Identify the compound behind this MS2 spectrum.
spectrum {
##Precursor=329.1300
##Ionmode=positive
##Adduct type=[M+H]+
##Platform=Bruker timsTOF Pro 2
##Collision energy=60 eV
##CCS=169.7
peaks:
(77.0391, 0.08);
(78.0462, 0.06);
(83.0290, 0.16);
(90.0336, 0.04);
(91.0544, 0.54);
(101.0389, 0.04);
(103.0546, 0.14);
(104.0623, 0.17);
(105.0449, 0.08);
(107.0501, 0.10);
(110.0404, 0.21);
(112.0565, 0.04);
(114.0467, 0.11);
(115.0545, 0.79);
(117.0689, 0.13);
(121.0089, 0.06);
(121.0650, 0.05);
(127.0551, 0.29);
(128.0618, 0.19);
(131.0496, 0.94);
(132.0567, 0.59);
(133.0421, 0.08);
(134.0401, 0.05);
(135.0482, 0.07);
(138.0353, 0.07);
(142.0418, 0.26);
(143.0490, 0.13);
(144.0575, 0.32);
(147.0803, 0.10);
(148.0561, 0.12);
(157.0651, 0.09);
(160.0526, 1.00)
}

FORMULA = C18H17FN2O3
SMILES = c1(NC(=O)C2CC2c2cccc(OC)c2)ccc(F)c(C(N)=O)c1
